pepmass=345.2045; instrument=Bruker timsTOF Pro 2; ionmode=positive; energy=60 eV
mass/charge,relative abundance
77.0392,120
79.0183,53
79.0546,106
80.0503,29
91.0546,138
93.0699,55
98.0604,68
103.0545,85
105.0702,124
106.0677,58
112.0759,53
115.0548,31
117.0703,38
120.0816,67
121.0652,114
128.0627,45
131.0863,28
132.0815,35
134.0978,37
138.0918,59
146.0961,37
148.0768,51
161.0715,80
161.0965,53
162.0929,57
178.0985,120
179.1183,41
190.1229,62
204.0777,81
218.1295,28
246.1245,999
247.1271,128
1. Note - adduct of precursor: [M+H]+
2. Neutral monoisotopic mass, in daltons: 344.1961
3. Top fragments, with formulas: 246.1245 C13H16N3O2+, 204.0777 C10H10N3O2+, 178.0985 C9H12N3O+, 161.0715 C9H9N2O+, 121.0652 C8H9O+
4. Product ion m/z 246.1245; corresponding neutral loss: C4H9N3
5. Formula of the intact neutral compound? C17H24N6O2
6. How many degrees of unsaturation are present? 9
7. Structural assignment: Cc1nccn1CCCC(=O)N1CCCC(c2cc(C(N)=O)[nH]n2)C1
